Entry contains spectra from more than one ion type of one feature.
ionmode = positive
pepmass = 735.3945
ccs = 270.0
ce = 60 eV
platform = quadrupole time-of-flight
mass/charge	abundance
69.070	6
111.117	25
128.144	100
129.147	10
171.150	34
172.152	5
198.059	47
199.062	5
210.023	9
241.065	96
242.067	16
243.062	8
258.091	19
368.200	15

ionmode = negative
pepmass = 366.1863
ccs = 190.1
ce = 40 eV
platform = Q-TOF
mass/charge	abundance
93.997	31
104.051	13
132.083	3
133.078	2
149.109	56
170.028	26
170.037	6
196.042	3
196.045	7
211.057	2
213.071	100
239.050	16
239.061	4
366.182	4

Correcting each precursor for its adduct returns 367.1936 from 735.3945 as [2M+H]+; 367.1936 from 366.1863 as [M-H]-.
Q: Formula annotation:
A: C18H29N3O3S
Q: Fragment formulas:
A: from the [M-H]- precursor, 239.050 C10H11N2O3S-; 196.045 C9H10NO2S-; 170.028 C7H8NO2S-; 149.109 C9H13N2-; 93.997 CH4NO2S-
Q: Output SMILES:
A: CNS(=O)(=O)c1cccc(C(C)NC(=O)NC2CCC(C)(C)CC2)c1
